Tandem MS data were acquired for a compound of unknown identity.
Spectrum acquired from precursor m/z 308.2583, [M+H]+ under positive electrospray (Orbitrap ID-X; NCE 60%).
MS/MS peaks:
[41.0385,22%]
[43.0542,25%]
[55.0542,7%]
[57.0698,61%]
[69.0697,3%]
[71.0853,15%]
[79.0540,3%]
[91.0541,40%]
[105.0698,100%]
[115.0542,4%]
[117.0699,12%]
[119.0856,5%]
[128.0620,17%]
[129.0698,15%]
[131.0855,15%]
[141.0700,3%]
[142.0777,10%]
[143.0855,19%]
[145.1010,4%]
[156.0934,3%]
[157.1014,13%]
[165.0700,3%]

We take [M+H]+, so the intact neutral weighs 308.2583 - 1.0073 = 307.2510 Da.
Accurate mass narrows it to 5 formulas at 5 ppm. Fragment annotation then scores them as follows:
C19H33NO2 -0.3 ppm, 71%
C14H34ClN5 +2.4 ppm, 25%
C12H33N7S -2.6 ppm, 33%
C12H30FN7O +4.7 ppm, 33%
Best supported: C19H33NO2, mass error -0.3 ppm, RDBE 4.
Breaking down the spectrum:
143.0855 C11H11+, loss of C8H23NO2
105.0698 C8H9+, loss of C11H25NO2
91.0541 C7H7+, loss of C12H27NO2; benzyl/tropylium
71.0853 C5H11+, loss of C14H23NO2
57.0698 C4H9+, loss of C15H25NO2; butyl cation
43.0542 C3H7+, loss of C16H27NO2
41.0385 C3H5+, loss of C16H29NO2
What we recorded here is Fingolimod, with formula C19H33NO2 and SMILES CCCCCCCCc1ccc(CCC(N)(CO)CO)cc1.
Chemotaxonomic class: Organonitrogen compounds / Amines
